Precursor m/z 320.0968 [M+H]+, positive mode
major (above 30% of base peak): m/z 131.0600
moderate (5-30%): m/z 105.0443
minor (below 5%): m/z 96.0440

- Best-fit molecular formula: C17H13N5S
- Which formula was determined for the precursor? C17H14N5S+
- Functional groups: thioether; pyridine; imidazole
- SMILES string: c1cncc(-c2ccc(SCc3cn4ccccc4n3)nn2)c1
- MS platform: Orbitrap ID-X
- Collision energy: NCE 60
